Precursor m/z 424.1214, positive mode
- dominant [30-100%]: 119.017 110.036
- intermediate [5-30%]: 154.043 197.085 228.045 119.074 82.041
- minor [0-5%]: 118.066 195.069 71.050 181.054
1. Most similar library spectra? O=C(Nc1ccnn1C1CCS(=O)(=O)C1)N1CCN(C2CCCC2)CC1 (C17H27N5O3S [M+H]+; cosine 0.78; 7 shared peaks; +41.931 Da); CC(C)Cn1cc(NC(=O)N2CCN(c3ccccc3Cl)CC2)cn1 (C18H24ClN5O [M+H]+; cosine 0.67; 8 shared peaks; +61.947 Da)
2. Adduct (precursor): [M+H]+
3. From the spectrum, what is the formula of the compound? C18H22ClN5O3S
4. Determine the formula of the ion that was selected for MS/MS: C18H23ClN5O3S+
5. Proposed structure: O=C(Nc1ccnn1C1CCS(=O)(=O)C1)N1CCN(c2cccc(Cl)c2)CC1
6. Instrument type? Bruker timsTOF Pro 2
7. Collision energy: 60 eV
8. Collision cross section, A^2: 193.0
